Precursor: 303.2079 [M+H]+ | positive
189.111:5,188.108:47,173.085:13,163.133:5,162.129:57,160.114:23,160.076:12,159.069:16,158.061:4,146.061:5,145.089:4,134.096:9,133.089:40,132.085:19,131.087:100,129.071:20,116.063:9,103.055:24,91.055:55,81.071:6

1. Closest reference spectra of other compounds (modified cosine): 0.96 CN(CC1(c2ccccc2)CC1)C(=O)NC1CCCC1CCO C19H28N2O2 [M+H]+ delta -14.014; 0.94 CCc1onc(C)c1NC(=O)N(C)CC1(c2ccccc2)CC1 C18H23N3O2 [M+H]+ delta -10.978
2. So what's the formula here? C18H26N2O2
3. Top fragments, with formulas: 162.129 C11H16N+, 131.087 C10H11+, 91.055 C7H7+
4. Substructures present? urea, benzene ring
5. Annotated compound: 3-methyl-1-(oxepan-4-yl)-3-[(1-phenylcyclopropyl)methyl]urea
6. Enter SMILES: c1ccc(C2(CN(C)C(=O)NC3CCCOCC3)CC2)cc1
7. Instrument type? Bruker timsTOF Pro 2
8. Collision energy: 40 eV
9. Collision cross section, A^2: 167.9
